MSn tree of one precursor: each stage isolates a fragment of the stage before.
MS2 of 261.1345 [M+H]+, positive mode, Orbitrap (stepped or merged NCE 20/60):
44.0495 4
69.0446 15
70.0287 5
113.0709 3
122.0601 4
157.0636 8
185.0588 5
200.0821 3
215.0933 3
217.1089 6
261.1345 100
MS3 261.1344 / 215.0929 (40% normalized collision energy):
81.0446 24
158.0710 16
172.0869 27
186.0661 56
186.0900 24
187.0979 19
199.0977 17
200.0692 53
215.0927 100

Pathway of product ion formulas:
C13H17N4O2+, minus C2H6O gives C11H11N4O+
Q: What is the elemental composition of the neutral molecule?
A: C13H16N4O2
Q: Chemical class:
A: Benzene and substituted derivatives / Aniline and substituted anilines
Q: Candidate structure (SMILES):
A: COc1ccc(Nc2nccc(NCCO)n2)cc1
Q: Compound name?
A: Cardiogenol C
